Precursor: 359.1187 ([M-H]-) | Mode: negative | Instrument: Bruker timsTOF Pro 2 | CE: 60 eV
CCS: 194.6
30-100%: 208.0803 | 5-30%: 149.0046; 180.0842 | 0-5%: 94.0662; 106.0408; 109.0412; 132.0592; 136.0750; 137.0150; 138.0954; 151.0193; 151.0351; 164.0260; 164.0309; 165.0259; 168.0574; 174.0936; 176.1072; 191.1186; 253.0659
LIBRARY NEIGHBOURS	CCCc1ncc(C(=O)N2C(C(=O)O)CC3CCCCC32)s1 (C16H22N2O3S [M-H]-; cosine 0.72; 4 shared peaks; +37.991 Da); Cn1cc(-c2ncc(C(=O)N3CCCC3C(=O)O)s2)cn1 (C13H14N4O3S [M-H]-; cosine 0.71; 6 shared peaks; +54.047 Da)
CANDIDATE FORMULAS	C17H20N4O3S (+1.0 ppm), C16H22ClFN2O4 (+2.1 ppm), C14H21FN4O4S (-2.2 ppm), C13H20N4O8 (-5.9 ppm), C9H25ClN8OS2 (-6.0 ppm); 96 CHNOPSFCl formulas within 10 ppm
FORMULA	C17H20N4O3S
FRAGMENTS	165.0259 C6H5N4S-
NAME	1-[2-(1-methyl-1H-pyrazol-4-yl)-1,3-thiazole-5-carbonyl]-octahydro-1H-indole-2-carboxylic acid
SMILES	Cn1cc(-c2ncc(C(=O)N3C(C(=O)O)CC4CCCCC43)s2)cn1
